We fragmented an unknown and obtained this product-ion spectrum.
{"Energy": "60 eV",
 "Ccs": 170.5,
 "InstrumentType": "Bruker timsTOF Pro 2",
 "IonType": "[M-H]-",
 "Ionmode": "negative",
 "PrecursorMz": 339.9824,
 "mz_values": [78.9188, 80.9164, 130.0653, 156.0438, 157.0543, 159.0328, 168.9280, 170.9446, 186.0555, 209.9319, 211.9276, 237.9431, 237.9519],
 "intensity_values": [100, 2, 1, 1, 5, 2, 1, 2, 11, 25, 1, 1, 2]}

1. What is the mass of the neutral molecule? 340.9899
2. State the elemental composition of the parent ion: C13H11BrNO5-
3. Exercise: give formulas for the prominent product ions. 209.9319 C8H3BrO2-; 186.0555 C11H8NO2-; 157.0543 C10H7NO-; 78.9188 Br-
4. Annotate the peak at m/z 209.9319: C8H3BrO2-
5. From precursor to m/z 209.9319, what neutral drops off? C5H8NO3
6. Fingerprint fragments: 78.9188 = bromide
7. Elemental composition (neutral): C13H12BrNO5
8. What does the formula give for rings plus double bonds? 8
9. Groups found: carboxylic acid; amide; benzene ring; pyrrolidine; aryl bromide
10. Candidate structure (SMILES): O=C(O)C1CCCN1C(=O)c1cc(Br)c2c(c1)OCO2
